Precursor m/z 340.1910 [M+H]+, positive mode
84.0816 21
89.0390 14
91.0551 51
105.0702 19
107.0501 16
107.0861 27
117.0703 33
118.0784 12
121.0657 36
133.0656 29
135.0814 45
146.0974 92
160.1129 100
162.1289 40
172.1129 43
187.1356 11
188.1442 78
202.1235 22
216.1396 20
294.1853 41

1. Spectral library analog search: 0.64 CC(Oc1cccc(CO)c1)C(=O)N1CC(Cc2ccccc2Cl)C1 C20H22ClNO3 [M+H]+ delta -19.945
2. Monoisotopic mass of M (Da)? 339.1834
3. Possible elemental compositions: C21H25NO3 (+0.8 ppm), C14H25N7OS (-1.2 ppm), C14H31ClN3O2P (-1.5 ppm), C13H26FN3O6 (+9.3 ppm); 33 CHNOPSFCl formulas within 10 ppm
4. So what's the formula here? C21H25NO3
5. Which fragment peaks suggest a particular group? 91.0551 = benzyl/tropylium
6. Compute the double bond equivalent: 10
7. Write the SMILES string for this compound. CC(Oc1cccc(CO)c1)C(=O)N1CCC(c2ccccc2)CC1
8. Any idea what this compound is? 2-[3-(hydroxymethyl)phenoxy]-1-(4-phenylpiperidin-1-yl)propan-1-one
9. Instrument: Bruker timsTOF Pro 2
10. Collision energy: 40 eV
11. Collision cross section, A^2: 189.2
